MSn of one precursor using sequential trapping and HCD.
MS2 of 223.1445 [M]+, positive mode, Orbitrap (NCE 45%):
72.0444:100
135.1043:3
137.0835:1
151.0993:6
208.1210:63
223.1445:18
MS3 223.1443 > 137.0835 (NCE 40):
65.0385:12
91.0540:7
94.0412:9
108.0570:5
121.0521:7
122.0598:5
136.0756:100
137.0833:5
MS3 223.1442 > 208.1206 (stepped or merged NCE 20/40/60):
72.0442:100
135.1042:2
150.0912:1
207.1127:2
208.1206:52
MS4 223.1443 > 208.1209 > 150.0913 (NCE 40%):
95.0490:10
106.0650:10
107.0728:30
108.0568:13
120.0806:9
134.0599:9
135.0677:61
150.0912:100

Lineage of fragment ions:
C12H19N2O2+ -(C4H8NO)-> C8H11NO+
C12H19N2O2+ -(CH3)-> C11H16N2O2+ -(C2H4NO)-> C9H12NO+
{"formula": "C12H19N2O2+", "name": "Neostigmine", "smiles": "CN(C)C(=O)Oc1cccc([N+](C)(C)C)c1"}
